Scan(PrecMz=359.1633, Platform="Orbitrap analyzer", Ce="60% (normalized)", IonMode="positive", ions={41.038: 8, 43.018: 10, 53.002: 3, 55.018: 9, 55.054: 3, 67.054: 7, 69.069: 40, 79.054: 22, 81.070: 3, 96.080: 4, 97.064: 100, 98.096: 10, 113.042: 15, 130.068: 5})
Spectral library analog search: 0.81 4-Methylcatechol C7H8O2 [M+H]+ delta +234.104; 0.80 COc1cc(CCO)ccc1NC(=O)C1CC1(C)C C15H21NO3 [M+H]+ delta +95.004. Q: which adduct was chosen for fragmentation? [M+H]+. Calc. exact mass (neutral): 358.1562. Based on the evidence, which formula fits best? C16H26N2O5S. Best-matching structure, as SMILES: C(=O)(NC(=CCCCCSCC(N)C(=O)O)C(=O)O)C1CC1(C)C. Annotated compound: Cilastatin.
